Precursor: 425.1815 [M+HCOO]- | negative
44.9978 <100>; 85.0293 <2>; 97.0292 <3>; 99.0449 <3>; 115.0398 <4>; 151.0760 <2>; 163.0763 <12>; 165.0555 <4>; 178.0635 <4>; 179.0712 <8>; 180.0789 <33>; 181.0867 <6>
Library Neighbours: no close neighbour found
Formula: C20H28O7
Class: Prenol lipids / Monoterpenoids
Np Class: Terpenoids / Sesquiterpenoids / Germacrane sesquiterpenoids
Groups: ester, ketone, alcohol
Smiles: CC=C(C)C(=O)OC1C=C(CO)C(=O)C(OC(=O)C(C)=CCO)C1C(C)C
Reported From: Sphaeranthus confertifolius
Instrument: Orbitrap ID-X
Collision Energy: NCE 60
